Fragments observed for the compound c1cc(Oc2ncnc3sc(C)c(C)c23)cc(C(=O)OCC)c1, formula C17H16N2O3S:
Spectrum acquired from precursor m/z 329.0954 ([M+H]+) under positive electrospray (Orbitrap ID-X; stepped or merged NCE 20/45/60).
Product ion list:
above 30% of base peak | 329.0951 [C17H17N2O3S+] 154.0320 301.0643 [C15H13N2O3S+]
5-30% | 126.0371 255.0587 [C14H11N2OS+] 99.0262
below 5% | 65.0385 [C5H5+] 283.0539 [C15H11N2O2S+]
